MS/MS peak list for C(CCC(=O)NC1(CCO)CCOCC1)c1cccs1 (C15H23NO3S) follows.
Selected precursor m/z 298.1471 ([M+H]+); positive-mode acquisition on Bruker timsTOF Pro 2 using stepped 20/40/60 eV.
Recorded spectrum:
strong (>30%): 153.0374 [C8H9OS+] 170.0637 [C8H12NOS+] 97.0106 [C5H5S+]
medium (5-30%): 111.0266 [C6H7S+] 81.0693 [C6H9+] 135.0267 [C8H7S+] 93.0700 [C7H9+] 77.0381 [C6H5+] 91.0541 [C7H7+] 125.0421 [C7H9S+] 298.1471 [C15H24NO3S+] 79.0539 [C6H7+]
weak (<5%): 99.0802 [C6H11O+] 146.1178 [C7H16NO2+] 86.0602 [C4H8NO+] 280.1363 [C15H22NO2S+] 99.0066 111.0795 [C7H11O+]
Collision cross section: 162.4
